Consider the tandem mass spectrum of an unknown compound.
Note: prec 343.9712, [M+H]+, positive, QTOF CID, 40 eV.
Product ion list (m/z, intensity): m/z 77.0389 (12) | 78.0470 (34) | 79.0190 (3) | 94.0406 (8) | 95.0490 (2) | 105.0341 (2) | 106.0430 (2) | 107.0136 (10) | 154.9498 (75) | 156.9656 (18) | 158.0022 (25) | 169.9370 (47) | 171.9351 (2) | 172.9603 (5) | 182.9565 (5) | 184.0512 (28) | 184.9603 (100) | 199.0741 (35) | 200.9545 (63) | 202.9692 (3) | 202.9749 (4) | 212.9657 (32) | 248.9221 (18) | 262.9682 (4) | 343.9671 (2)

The [M+H]+ assignment implies a neutral mass of 343.9712 - 1.0073 = 342.9639 Da.
Allowing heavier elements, C11H10BrN3O3S fits at +3.8 ppm (RDBE 8).
My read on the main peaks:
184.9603 C7H6BrO+, loss of C4H5N3O2S
158.0022 C4H4N3O2S+, loss of C7H7BrO
156.9656 C6H6Br+, loss of C5H5N3O3S
154.9498 C6H4Br+, loss of C5H7N3O3S
78.0470 C6H6+, loss of C5H5BrN3O3S
Formula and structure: C11H10BrN3O3S; COc1ccc(S(=O)(=O)Nc2ncccn2)cc1Br
